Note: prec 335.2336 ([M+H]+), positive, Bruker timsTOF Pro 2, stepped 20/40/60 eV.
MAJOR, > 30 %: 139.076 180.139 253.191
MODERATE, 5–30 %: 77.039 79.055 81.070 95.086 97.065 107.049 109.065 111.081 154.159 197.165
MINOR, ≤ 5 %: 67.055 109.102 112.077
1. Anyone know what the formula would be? C19H30N2O3
2. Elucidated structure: COCC(NC(=O)N1CCC(C2CCCC2)CC1)c1ccc(C)o1
